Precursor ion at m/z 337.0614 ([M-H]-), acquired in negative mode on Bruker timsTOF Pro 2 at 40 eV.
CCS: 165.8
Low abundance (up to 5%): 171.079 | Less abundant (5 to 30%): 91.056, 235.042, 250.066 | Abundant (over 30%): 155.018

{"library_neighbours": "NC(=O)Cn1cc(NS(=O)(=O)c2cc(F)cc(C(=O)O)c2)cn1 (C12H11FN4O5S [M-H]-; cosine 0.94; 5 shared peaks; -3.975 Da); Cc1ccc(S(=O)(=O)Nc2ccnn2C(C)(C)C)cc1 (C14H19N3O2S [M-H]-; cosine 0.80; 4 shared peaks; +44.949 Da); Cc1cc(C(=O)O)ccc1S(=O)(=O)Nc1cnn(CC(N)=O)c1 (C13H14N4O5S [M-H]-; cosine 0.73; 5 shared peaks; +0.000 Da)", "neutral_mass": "338.0685", "formula": "C13H14N4O5S", "precursor_ion": "C13H13N4O5S-", "smiles": "Cc1cc(S(=O)(=O)Nc2cnn(CC(N)=O)c2)ccc1C(=O)O"}
